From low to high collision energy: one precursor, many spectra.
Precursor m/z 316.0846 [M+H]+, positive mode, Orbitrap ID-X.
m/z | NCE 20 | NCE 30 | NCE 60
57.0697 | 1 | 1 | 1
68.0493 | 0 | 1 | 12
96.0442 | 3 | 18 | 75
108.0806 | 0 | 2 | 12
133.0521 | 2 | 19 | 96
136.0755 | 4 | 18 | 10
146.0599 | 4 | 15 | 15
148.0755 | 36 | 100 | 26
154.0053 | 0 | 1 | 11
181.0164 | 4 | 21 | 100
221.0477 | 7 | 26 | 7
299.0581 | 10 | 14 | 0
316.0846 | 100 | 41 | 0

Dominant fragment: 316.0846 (C16H15ClN3O2+) at low energy, 181.0164 (C8H6ClN2O+) at high energy.
Formula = C16H14ClN3O2
Smiles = Clc1ccc2oc(N3CC(COc4cccnc4)C3)nc2c1
